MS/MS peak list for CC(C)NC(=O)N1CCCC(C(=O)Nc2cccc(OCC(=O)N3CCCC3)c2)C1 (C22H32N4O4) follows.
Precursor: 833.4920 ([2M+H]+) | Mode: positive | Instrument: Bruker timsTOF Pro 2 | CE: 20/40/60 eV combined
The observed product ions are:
Small, 0-5%:
112.0760; 233.1293; 247.1082
Medium, 5-30%:
197.1293; 221.1287
Large, 30-100%:
332.1972
Ion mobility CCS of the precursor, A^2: 286.4
